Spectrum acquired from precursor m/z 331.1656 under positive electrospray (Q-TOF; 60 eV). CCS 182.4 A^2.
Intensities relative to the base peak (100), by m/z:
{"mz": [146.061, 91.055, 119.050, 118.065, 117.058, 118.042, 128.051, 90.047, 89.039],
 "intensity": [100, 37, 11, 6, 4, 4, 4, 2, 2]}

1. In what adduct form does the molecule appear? [M+H]+
2. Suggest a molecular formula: C18H22N2O4
3. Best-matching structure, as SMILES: O=C(O)CCC1CCN(C(=O)CN2Cc3ccccc3C2=O)CC1
